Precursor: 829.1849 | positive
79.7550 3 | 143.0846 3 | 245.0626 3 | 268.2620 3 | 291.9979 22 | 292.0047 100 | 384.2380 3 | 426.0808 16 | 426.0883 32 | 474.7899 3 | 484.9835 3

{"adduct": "[2M+Na]+", "formula": "C19H19Cl2N5O", "fragments": "292.0047 C13H8Cl2N3O+", "smiles": "Cc1ccc(-n2ncc(NC3CCCc4c3cnn4C)c(Cl)c2=O)cc1Cl", "instrument": "Bruker timsTOF Pro 2", "collision_energy": "60 eV", "ccs": "289.2"}
